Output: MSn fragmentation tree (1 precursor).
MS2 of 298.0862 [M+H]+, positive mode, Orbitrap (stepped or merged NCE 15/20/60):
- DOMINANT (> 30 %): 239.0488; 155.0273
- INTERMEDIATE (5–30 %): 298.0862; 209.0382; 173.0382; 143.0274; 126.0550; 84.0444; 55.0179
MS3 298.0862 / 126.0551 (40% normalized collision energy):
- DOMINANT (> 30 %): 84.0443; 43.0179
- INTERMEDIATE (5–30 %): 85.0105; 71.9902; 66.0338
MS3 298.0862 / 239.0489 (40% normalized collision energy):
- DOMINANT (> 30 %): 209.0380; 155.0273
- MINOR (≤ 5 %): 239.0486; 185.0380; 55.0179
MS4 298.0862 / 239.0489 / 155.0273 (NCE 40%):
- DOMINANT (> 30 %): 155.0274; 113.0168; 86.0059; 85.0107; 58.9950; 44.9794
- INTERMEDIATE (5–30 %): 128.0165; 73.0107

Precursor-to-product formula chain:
C12H16N3O4S+, minus C6H8N2O2S gives C6H8NO2+
C12H16N3O4S+, minus C2H5NO gives C10H11N2O3S+, minus C4H4O2 gives C6H7N2OS+
formula: C12H15N3O4S
smiles: CC(=O)N1CC(C(=O)Nc2ncc(C3(O)COC3)s2)C1
